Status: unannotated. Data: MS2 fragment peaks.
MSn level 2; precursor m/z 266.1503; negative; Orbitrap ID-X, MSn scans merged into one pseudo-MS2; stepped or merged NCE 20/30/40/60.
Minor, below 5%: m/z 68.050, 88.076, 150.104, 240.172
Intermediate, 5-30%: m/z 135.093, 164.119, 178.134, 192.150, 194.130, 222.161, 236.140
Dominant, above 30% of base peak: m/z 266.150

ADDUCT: [M-H]-
NEUTRAL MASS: 267.1583
PRECURSOR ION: C13H20N3O3-
FRAGMENTS: 236.140 C12H18N3O2-; 222.161 C12H20N3O-; 194.130 C10H16N3O-; 192.150 C11H18N3-; 178.134 C10H16N3-; 164.119 C9H14N3-; 135.093 C8H11N2-; 68.050 C4H6N-
NEUTRAL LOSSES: CH2O (formaldehyde) to 236.140, CO2 (carbon dioxide) to 222.161
FORMULA: C13H21N3O3
RDBE: 5
GROUPS: carboxylic acid, alcohol, pyrimidine
SMILES: CCN(CCO)c1cc(C(C)(C)C)nc(C(=O)O)n1
